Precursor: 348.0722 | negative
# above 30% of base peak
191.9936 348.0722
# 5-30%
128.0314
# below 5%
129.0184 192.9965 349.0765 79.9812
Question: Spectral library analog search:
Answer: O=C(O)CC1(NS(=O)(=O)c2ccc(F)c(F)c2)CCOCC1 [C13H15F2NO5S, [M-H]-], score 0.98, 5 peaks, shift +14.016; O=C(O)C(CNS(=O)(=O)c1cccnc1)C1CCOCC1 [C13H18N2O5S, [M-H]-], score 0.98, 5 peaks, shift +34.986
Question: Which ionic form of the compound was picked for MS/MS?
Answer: [M-H]-
Question: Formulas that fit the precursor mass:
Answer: C14H17F2NO5S (-0.2 ppm), C11H16ClN5O6 (+1.6 ppm), C18H17F2NS2 (+7.0 ppm), C14H18Cl2FN3O2 (+9.9 ppm); 100 CHNOPSFCl formulas within 10 ppm
Question: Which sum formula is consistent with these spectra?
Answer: C14H17F2NO5S
Question: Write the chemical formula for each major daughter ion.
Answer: 191.9936 C6H4F2NO2S-
Question: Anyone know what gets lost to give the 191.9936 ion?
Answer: C8H12O3
Question: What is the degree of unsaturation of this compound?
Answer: 6
Question: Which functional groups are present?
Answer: carboxylic acid; sulfonamide; benzene ring; aryl fluoride
Question: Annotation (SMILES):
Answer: O=C(O)C(CNS(=O)(=O)c1ccc(F)c(F)c1)C1CCOCC1
Question: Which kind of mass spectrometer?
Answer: Bruker timsTOF Pro 2
Question: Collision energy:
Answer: stepped 20/40/60 eV
Question: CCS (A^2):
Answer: 173.6
